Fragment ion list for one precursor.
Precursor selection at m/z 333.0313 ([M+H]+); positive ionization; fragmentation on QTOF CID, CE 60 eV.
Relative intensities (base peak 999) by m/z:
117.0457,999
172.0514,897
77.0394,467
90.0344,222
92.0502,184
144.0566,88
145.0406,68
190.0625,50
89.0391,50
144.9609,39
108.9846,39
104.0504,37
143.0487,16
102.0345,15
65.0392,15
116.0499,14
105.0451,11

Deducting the [M+H]+ adduct from the precursor gives 333.0313 - 1.0073 = 332.0240 Da.
For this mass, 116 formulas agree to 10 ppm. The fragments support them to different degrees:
C12H11Cl2FN4O2 -0.9 ppm, 100%
C10H7ClF2N6O3 +1.2 ppm, 100%
C15H10Cl2N4O +2.6 ppm, 100%
C10H12N4O5S2 -2.7 ppm, 100%
Both C15H10Cl2N4O and C10H12N4O5S2 account for the product ions equally. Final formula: C15H10Cl2N4O (+2.6 ppm, RDBE 12).
Annotated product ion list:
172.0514 C9H6N3O+, loss of C6H5Cl2N
144.9609 C6H3Cl2+, loss of C9H8N4O
92.0502 C6H6N+, loss of C9H5Cl2N3O
90.0344 C6H4N+, loss of C9H7Cl2N3O
77.0394 C6H5+, loss of C9H6Cl2N4O; phenyl
Structural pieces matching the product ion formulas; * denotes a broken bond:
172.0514 *C(=O)c1ncn(-c2ccccc2)n1
144.9609 *c1cc(Cl)ccc1Cl
77.0394 *c1ccccc1
The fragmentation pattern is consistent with O=C(Nc1cc(Cl)ccc1Cl)c1ncn(-c2ccccc2)n1, formula C15H10Cl2N4O.
